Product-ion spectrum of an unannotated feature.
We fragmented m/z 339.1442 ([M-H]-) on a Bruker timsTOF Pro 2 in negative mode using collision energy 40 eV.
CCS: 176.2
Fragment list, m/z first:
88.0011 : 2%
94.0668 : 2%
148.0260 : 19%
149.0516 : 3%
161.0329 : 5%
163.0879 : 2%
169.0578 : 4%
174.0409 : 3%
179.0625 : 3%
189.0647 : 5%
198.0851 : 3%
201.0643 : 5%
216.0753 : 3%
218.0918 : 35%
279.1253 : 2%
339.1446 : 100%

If [M-H]- is correct, the neutral compound is 339.1442 + 1.0073 = 340.1515 Da.
53 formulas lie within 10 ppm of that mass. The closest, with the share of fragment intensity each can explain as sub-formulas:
C16H19F3N4O +1.1 ppm, 98%
C13H20F4N4O2 -2.2 ppm, 94%
C14H24F3N2O2P -3.7 ppm, 94%
Consensus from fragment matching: C16H19F3N4O (+1.1 ppm error, RDBE 8).
Fragment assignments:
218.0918 C9H11F3N3-, loss of C7H7NO
216.0753 C9H9F3N3-, loss of C7H9NO
201.0643 C9H8F3N2-, loss of C7H10N2O
189.0647 C8H8F3N2-, loss of C8H10N2O
169.0578 C8H7F2N2-, loss of C8H11FN2O
161.0329 C6H4F3N2-, loss of C10H14N2O
148.0260 C5H3F3N2-, loss of C11H15N2O
For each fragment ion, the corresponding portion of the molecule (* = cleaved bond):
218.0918 *N1CCCC(c2ncc(C(F)(F)F)[nH]2)C1
216.0753 *N1CCCC(c2ncc(C(F)(F)F)[nH]2)C1
201.0643 *CCCC(C*)c1ncc(C(F)(F)F)[nH]1
148.0260 *C(*)c1ncc(C(F)(F)F)[nH]1
Assigned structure Cc1ccn(C)c1C(=O)N1CCCC(c2ncc(C(F)(F)F)[nH]2)C1; molecular formula C16H19F3N4O.
